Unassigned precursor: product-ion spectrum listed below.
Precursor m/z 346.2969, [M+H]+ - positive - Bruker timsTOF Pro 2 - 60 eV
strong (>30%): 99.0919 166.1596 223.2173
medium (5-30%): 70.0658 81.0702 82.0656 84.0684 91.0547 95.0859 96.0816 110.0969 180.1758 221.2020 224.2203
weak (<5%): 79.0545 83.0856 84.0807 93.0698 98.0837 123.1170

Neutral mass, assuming [M+H]+: 346.2969 - 1.0073 = 345.2896 Da.
6 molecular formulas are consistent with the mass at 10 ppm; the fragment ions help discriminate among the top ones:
C20H35N5 +1.1 ppm, 95%
C17H36FN5O -2.2 ppm, 88%
C19H40ClN3 -4.2 ppm, 23%
C17H39N5S -8.7 ppm, 88%
C20H40FNS +8.9 ppm, 35%
Selected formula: C20H35N5 (error +1.1 ppm, RDBE 6).
Assign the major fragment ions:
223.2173 C14H27N2+, loss of C6H9N3
180.1758 C12H22N+, loss of C8H14N4
166.1596 C11H20N+, loss of C9H16N4
110.0969 C7H12N+, loss of C13H24N4
99.0919 C5H11N2+, loss of C15H25N3
91.0547 C7H7+, loss of C13H29N5
84.0684 C4H8N2+, loss of C16H28N3
82.0656 C5H8N+, loss of C15H28N4
81.0702 C6H9+, loss of C14H27N5
Structure: CC(C)C1CCC(N2CCN(Cc3nnc4n3CCCC4)CC2)CC1 (C20H35N5).
